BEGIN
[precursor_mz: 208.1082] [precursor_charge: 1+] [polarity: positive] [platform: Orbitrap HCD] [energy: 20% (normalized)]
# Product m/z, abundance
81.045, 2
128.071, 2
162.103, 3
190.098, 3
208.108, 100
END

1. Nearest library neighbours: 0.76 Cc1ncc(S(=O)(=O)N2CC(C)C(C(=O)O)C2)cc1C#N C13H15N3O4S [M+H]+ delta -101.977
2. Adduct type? [M+H]+
3. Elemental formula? C10H13N3O2
4. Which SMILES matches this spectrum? C1CC(C(=O)O)CCN1c1cnccn1
